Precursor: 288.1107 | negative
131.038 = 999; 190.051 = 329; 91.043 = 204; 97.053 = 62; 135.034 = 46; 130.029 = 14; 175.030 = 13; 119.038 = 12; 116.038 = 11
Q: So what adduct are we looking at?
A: [M-H]-
Q: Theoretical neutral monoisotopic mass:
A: 289.1175
Q: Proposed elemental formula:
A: C13H15N5O3
Q: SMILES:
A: CCc1nnnn1CC(=O)Nc1ccc(C(=O)OC)cc1
Q: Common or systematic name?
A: methyl 4-[2-(5-ethyl-1H-1,2,3,4-tetrazol-1-yl)acetamido]benzoate
Q: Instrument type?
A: Bruker timsTOF Pro 2
Q: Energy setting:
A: 60 eV
Q: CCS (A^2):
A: 170.0
